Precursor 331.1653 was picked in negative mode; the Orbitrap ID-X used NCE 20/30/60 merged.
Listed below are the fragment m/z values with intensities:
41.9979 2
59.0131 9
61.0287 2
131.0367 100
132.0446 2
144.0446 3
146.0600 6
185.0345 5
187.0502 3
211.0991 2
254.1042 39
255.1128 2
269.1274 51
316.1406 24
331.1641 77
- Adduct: [M-H]-
- Ion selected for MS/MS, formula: C18H23N2O4-
- Identify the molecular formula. C18H24N2O4
- What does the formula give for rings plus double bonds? 8
- Functional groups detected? amide; alcohol; methoxy; benzene ring; indole
- Structure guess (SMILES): COc1ccc2cc(C(=O)NCC3(OCCO)CCCC3)[nH]c2c1
